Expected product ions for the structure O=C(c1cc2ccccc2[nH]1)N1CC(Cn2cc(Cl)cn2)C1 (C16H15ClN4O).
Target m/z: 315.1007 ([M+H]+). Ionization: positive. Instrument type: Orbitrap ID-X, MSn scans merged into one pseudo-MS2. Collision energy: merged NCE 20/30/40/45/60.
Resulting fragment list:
63.023, 6;
89.038, 100;
115.006, 7;
116.049, 27;
130.065, 3;
144.044, 83;
155.037, 8;
172.064, 13;
173.048, 28;
198.043, 12;
213.102, 6;
315.101, 69
